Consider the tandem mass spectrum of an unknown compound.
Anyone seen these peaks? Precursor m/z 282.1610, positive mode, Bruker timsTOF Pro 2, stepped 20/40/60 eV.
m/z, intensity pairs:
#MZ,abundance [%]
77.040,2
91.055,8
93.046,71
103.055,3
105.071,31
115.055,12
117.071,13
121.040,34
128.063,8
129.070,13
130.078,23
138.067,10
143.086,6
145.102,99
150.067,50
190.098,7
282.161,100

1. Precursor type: [M+H]+
2. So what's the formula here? C17H19N3O
3. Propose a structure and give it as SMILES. Cc1cnc(C(=O)N2CCC(c3ccccc3C)C2)cn1
